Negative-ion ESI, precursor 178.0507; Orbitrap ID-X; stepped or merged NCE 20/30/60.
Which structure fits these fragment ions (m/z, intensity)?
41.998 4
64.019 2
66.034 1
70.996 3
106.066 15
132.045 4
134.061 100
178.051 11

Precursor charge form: [M-H]-
exact_mass_neutral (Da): 179.0582
Which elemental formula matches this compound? C9H9NO3
For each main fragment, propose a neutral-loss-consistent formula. 134.061 C8H8NO-, 106.066 C7H8N-, 41.998 CNO-
Is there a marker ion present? 41.998 = cyanate
Propose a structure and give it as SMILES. O=C(O)c1cc(C2CC2)[nH]c(=O)c1
Q: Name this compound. 6-cyclopropyl-2-oxo-1,2-dihydropyridine-4-carboxylic acid
